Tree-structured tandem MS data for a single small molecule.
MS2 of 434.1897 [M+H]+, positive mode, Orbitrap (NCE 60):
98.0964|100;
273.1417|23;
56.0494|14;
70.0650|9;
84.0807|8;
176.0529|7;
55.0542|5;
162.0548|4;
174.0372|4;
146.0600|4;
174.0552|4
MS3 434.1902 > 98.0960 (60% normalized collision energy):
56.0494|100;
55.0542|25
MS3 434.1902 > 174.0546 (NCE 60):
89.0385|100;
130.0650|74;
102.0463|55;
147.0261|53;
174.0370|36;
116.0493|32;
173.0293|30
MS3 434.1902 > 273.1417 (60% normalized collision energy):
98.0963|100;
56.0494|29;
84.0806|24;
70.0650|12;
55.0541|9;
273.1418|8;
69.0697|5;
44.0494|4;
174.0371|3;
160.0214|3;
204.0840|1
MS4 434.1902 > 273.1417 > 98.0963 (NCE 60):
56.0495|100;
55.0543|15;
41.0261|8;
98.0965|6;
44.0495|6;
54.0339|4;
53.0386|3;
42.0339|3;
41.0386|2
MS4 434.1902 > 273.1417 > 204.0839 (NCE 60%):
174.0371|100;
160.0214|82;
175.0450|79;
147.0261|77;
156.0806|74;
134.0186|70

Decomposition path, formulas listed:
C25H28N3O2S+ -(C19H16N2O2S)-> C6H12N+
C25H28N3O2S+ -(C15H20N2S)-> C10H8NO2+
C25H28N3O2S+ -(C9H7NO2)-> C16H21N2S+ -(C10H9NS)-> C6H12N+
C25H28N3O2S+ -(C9H7NO2)-> C16H21N2S+ -(C4H7N)-> C12H14NS+
- Best-fit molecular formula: C25H27N3O2S
- So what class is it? Diazinanes / Piperazines
- Assigned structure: O=c1ccc2ccc(OCCCCN3CCN(c4cccc5sccc45)CC3)cc2[nH]1
- Name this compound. Brexpiprazole
